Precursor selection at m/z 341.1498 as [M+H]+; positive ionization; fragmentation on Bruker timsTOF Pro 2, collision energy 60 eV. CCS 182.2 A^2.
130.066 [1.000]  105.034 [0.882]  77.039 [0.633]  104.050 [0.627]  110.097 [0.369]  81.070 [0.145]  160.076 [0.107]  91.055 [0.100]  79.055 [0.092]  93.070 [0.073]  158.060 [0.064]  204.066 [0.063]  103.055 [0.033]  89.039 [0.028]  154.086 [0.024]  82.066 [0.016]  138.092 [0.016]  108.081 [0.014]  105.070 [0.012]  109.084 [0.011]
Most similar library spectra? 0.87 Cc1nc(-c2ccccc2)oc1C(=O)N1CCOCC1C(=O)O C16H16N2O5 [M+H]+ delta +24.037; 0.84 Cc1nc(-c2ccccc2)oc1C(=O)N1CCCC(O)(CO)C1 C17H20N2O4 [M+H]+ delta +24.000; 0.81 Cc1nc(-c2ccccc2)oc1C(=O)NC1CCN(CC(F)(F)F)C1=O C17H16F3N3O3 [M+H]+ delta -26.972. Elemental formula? C19H20N2O4. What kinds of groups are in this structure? carboxylic acid, amide, benzene ring, pyrrolidine. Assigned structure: Cc1nc(-c2ccccc2)oc1C(=O)N1CC2CCCC2C1C(=O)O.
